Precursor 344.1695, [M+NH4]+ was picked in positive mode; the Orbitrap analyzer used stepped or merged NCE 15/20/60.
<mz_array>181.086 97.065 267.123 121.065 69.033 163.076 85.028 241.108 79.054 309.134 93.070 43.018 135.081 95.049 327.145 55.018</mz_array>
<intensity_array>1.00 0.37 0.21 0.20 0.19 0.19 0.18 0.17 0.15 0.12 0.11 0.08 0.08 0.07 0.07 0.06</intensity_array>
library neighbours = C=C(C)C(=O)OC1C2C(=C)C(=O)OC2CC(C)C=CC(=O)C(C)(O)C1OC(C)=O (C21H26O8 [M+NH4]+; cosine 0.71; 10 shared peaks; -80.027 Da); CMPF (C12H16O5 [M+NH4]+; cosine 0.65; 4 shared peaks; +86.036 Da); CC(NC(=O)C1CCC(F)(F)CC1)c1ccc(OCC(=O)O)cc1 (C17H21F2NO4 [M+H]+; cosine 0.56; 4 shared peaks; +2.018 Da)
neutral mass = 326.1366
formula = C16H22O7
class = Organic acids and derivatives > Carboxylic acids and derivatives > Tricarboxylic acids and derivatives
groups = ester, lactone, alcohol
smiles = CC=CC(=O)OC1C=CC(O)C(OC(C)=O)CCC(=O)OC1C
